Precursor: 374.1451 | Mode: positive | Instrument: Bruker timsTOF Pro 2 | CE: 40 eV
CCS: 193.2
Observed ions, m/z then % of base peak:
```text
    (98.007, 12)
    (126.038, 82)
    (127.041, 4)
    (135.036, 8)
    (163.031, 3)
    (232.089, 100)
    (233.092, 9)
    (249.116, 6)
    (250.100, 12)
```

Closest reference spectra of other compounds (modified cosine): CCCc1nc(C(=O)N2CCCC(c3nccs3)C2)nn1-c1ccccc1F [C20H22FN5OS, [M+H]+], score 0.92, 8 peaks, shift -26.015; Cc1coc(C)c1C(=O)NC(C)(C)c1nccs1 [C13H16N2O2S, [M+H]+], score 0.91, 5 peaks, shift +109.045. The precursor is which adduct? [M+H]+. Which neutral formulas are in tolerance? C12H28ClN5O2S2 (+1.4 ppm), C18H20FN5OS (+1.5 ppm), C15H27ClF2NO3P (-1.9 ppm), C13H15F4N9 (-2.2 ppm), C20H23NO4S (+8.2 ppm); 85 CHNOPSFCl formulas within 10 ppm. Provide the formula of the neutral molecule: C18H20FN5OS. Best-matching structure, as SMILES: CCCc1nc(C(=O)NC(CC)c2nccs2)nn1-c1ccccc1F.
